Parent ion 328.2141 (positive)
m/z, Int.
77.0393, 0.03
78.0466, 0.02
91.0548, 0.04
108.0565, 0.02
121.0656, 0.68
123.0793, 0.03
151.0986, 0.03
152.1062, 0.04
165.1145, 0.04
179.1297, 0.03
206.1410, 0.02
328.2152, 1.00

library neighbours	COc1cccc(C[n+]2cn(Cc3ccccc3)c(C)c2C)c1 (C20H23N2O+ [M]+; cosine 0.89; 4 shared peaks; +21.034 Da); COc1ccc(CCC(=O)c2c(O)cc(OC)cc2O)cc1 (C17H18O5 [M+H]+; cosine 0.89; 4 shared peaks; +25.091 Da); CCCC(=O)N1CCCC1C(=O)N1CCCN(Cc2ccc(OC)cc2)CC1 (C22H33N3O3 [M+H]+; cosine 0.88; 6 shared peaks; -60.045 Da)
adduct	[M+H]+
candidate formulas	C15H26FN5O2 (-0.7 ppm), C18H25N5O (+2.8 ppm), C13H31FN3O3P (-5.8 ppm); 16 CHNOPSFCl formulas within 10 ppm
formula	C18H25N5O
diagnostic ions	121.0656 = methoxybenzyl; 91.0548 = benzyl/tropylium; 77.0393 = phenyl
smiles	COc1ccc(CN2CCN(c3ccnc(N(C)C)n3)CC2)cc1
name	4-{4-[(4-methoxyphenyl)methyl]piperazin-1-yl}-N,N-dimethylpyrimidin-2-amine
instrument	Bruker timsTOF Pro 2
collision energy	stepped 20/40/60 eV
ccs	186.3
